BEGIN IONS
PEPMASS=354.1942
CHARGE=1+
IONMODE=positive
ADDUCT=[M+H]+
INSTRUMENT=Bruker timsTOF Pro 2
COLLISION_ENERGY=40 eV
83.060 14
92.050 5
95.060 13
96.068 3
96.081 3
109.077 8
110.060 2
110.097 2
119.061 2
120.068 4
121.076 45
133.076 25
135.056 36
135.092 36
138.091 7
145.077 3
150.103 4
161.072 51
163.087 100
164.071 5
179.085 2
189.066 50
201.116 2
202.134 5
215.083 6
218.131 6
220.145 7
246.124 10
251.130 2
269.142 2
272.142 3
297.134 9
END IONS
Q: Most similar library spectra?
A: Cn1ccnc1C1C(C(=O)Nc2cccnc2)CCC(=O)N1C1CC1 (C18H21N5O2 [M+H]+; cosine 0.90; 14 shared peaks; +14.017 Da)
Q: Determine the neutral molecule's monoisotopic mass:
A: 353.1852
Q: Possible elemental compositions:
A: C19H23N5O2 (+5.0 ppm), C18H27NO6 (+8.7 ppm), C14H32N3O3PS (-9.3 ppm); 35 CHNOPSFCl formulas within 10 ppm
Q: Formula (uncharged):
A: C19H23N5O2
Q: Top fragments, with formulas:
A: 189.066 C10H9N2O2+; 163.087 C9H11N2O+; 161.072 C9H9N2O+
Q: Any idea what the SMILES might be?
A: Cc1ncccc1NC(=O)C1CCC(=O)N(C2CC2)C1c1nccn1C
Q: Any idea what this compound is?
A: (2S,3S)-1-cyclopropyl-2-(1-methyl-1H-imidazol-2-yl)-N-(2-methylpyridin-3-yl)-6-oxopiperidine-3-carboxamide
